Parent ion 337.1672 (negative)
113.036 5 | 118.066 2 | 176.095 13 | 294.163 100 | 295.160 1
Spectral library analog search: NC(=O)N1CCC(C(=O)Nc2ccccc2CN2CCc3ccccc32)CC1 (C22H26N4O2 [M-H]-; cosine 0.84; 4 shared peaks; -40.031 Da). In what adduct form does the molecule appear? [M-H]-. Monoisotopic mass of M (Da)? 338.1743. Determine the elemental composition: C19H22N4O2. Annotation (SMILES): CC(NC(N)=O)C(=O)Nc1ccc(CN2CCc3ccccc32)cc1. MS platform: Bruker timsTOF Pro 2. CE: 20 eV. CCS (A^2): 194.4.
